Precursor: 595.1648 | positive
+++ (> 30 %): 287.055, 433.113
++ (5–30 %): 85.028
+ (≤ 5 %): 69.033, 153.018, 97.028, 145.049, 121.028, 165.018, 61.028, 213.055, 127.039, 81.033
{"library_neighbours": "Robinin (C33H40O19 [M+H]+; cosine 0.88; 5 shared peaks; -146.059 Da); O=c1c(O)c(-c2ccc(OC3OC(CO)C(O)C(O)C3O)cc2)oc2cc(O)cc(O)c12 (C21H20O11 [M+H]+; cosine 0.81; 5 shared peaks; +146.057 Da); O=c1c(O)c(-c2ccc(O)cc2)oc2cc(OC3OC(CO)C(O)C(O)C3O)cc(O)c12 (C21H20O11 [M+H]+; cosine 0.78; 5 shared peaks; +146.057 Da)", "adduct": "[M+H]+", "candidate_formulas": "C25H26N10O4S2 (-0.8 ppm), C27H30O15 (-1.6 ppm), C28H35Cl2F3O4S (-1.7 ppm), C18H30Cl2F6N6O5 (+2.7 ppm); 447 CHNOPSFCl formulas within 5 ppm", "formula": "C27H30O15", "fragments": "433.113 C21H21O10+, 287.055 C15H11O6+, 85.028 C4H5O2+", "neutral_losses": "C6H10O5 (an anhydrohexose) to 433.113", "rdbe": "13", "np_class": "Shikimates and Phenylpropanoids > Flavonoids", "smiles": "CC1OC(Oc2cc(O)c3c(=O)c(OC4OC(CO)C(O)C(O)C4O)c(-c4ccc(O)cc4)oc3c2)C(O)C(O)C1O", "reported_from": "Vicia faba, Arabidopsis thaliana and 9 more", "instrument": "Orbitrap ID-X", "collision_energy": "merged NCE 15/20/60"}
